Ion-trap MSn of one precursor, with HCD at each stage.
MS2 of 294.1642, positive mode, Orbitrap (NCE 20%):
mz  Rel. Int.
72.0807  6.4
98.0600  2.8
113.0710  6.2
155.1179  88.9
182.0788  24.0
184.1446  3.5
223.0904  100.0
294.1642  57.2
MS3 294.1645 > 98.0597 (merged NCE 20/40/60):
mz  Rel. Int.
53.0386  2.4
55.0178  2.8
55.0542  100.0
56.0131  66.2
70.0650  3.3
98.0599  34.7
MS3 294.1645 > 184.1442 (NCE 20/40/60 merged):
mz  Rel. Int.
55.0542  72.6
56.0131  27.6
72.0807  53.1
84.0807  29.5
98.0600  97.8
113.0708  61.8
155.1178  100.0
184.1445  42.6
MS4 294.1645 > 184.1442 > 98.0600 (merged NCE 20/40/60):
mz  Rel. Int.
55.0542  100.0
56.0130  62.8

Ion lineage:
C15H24N3OS+ -(C10H16N2S)-> C5H8NO+
C15H24N3OS+ -(C6H6S)-> C9H18N3O+ -(C4H10N2)-> C5H8NO+
adduct: [M+H]+
formula: C15H23N3OS
smiles: CC(CNC(=O)N1CCCC1)N1CCc2sccc2C1
